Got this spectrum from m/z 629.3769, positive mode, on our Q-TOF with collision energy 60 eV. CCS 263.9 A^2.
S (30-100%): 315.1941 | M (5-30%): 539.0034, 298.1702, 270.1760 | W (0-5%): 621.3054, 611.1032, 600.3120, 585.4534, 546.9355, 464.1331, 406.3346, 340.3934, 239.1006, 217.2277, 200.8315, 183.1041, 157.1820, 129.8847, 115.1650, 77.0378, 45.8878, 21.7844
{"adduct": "[2M+H]+", "neutral_mass": "314.1855", "formula": "C16H22N6O", "fragments": "315.1941 C16H23N6O+", "smiles": "CC(C)c1cc(NC2CCC(=O)NC2c2cnn(C)c2)ncn1"}
